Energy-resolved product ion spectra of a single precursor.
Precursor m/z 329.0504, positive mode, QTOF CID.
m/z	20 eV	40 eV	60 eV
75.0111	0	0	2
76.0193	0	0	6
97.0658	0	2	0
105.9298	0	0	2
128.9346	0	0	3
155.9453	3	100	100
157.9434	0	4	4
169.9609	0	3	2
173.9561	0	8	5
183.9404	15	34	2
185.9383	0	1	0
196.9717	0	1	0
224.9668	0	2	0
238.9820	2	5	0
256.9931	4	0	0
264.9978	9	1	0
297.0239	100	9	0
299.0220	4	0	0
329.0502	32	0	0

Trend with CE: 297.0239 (C12H14BrN2O2+) dominant early, 155.9453 (C5H3BrN+) dominant late.
- Which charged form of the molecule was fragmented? [M+H]+
- Note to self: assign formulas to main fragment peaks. 297.0239 C12H14BrN2O2+; 183.9404 C6H3BrNO+; 155.9453 C5H3BrN+
- Molecular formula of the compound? C13H17BrN2O3
- Connectivity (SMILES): COCC1CC(OC)CN1C(=O)c1ncccc1Br
